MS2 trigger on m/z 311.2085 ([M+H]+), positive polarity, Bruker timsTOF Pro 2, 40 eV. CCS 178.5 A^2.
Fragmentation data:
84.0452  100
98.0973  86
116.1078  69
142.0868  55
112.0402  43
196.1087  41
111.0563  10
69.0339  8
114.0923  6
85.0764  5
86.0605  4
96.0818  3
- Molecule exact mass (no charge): 310.2005
- Candidate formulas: C12H27FN4O4 (-1.3 ppm), C15H26N4O3 (+2.4 ppm), C13H28F2N4S (+3.1 ppm), C10H27ClN8O (+5.1 ppm); 13 CHNOPSFCl formulas within 10 ppm
- Proposed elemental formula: C15H26N4O3
- Peak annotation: 196.1087 C9H14N3O2+, 142.0868 C7H12NO2+, 116.1078 C6H14NO+, 112.0402 C5H6NO2+, 111.0563 C5H7N2O+, 98.0973 C6H12N+, 84.0452 C4H6NO+, 69.0339 C4H5O+
- Molecular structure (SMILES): CC1CN(C(=O)NCCCc2nc(C(C)C)no2)CC(C)O1
